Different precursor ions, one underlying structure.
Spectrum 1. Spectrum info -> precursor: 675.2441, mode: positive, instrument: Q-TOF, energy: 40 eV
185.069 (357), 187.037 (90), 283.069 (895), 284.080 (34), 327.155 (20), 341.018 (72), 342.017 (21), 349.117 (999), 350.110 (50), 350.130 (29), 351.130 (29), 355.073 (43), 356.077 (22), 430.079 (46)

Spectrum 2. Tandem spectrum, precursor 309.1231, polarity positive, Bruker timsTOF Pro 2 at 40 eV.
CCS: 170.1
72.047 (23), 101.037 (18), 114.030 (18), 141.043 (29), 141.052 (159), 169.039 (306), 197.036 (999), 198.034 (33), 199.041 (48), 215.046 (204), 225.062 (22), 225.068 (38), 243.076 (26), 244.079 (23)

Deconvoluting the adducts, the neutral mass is 326.1274 from 675.2441 as [2M+Na]+, 326.1264 from 309.1231 as [M+H-H2O]+.
FORMULA	C18H18N2O4
FRAGMENTS	from the [2M+Na]+ precursor, 349.117 C18H18N2NaO4+; 283.069 C13H12N2NaO4+; 187.037 C9H8NaO3+; 185.069 C9H10N2NaO+
SMILES	CCOc1ccc(C#N)cc1NC(=O)C1C2C=CC(C2)C1C(=O)O
NAME	3-[(5-cyano-2-ethoxyphenyl)carbamoyl]bicyclo[2.2.1]hept-5-ene-2-carboxylic acid
